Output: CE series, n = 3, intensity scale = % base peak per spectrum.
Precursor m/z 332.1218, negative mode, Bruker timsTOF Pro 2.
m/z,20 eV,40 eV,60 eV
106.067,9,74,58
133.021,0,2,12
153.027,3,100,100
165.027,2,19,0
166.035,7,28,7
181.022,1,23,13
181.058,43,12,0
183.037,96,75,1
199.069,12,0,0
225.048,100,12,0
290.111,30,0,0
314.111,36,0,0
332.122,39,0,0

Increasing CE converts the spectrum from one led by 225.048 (C10H7F2N2O2-) to one led by 153.027 (C7H3F2N2-).
Q: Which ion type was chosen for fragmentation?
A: [M-H]-
Q: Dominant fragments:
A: 314.111 C17H14F2N3O-; 290.111 C15H14F2N3O-; 225.048 C10H7F2N2O2-; 199.069 C9H9F2N2O-; 183.037 C8H5F2N2O-; 181.058 C9H7F2N2-; 181.022 C8H3F2N2O-; 166.035 C8H4F2N2-
Q: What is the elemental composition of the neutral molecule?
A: C17H17F2N3O2
Q: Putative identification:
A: 2-[(2-acetamido-4,5-difluorophenyl)amino]-N-(4-methylphenyl)acetamide
Q: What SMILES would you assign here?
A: CC(=O)Nc1cc(F)c(F)cc1NCC(=O)Nc1ccc(C)cc1
